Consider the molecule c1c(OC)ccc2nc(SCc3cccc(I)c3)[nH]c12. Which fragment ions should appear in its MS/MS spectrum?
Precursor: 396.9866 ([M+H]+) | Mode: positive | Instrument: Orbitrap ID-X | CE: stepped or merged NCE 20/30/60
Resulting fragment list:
- High (> 30 %): 90.0464 [C7H6+] / 180.0355 [C8H8N2OS+] / 216.9512 [C7H6I+]
- Mid (5–30 %): 89.0386 [C7H5+] / 165.0120 [C7H5N2OS+] / 396.9872 [C15H14IN2OS+]
- Low (≤ 5 %): 66.0463
